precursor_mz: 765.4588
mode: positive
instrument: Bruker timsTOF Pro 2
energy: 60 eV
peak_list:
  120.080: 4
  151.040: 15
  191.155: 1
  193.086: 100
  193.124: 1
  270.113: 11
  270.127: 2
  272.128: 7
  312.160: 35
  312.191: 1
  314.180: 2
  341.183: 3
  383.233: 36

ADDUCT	[2M+H]+
NEUTRAL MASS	382.2256
PRECURSOR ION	C46H61N4O6+
FRAGMENTS	383.233 C23H31N2O3+, 312.160 C19H22NO3+, 272.128 C16H18NO3+, 270.113 C16H16NO3+, 193.086 C11H13O3+, 151.040 C8H7O3+, 120.080 C8H10N+
FORMULA	C23H30N2O3
RDBE	10
GROUPS	amide, methoxy, tertiary amine, benzene ring, pyrrolidine
SMILES	COc1ccc(C(=O)Nc2cc(CN3CCCC3)ccc2C)c(OC(C)C)c1
